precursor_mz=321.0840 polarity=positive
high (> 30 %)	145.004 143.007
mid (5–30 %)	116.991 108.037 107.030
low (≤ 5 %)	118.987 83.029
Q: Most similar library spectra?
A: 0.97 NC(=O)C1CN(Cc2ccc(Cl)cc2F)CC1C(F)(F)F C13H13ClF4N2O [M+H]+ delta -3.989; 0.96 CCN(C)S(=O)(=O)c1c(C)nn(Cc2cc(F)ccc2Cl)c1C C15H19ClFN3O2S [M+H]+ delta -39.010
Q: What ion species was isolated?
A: [M+H]+
Q: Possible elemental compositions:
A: C16H11F3N2O2 (-1.7 ppm), C13H18ClFN2O2S (+1.8 ppm), C11H17FN4O2S2 (-3.0 ppm), C11H9FN8O3 (-4.5 ppm); 79 CHNOPSFCl formulas within 10 ppm
Q: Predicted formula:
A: C13H18ClFN2O2S
Q: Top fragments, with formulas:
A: 108.037 C7H5F+; 107.030 C7H4F+
Q: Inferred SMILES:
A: CS(=O)(=O)NC1CCCN(Cc2ccc(F)c(Cl)c2)C1
Q: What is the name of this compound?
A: N-{1-[(3-chloro-4-fluorophenyl)methyl]piperidin-3-yl}methanesulfonamide
Q: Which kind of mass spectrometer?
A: Bruker timsTOF Pro 2
Q: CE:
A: 60 eV
Q: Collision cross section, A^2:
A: 173.5
